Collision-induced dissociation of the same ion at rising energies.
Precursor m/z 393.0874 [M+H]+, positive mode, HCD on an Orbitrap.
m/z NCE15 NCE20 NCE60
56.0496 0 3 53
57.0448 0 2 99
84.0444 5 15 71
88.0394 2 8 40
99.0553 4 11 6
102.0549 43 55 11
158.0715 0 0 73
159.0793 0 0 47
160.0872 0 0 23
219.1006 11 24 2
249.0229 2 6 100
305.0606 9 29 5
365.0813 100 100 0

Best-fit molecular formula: C16H14ClFN6O3. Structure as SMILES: NC(CC(=O)O)Cn1nnc(-c2ccc(Oc3ncc(Cl)cc3F)cc2)n1.
